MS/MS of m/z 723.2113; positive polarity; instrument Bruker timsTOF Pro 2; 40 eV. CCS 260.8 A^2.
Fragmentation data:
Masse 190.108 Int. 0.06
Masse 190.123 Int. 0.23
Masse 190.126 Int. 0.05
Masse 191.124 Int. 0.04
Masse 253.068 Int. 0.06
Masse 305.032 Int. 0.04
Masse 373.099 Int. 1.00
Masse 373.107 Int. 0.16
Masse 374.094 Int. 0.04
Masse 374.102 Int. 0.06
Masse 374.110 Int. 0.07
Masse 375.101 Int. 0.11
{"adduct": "[2M+Na]+", "formula": "C17H19FN2O3S", "smiles": "COc1ccc(N(C(C)C2CC2)S(=O)(=O)c2cncc(F)c2)cc1"}
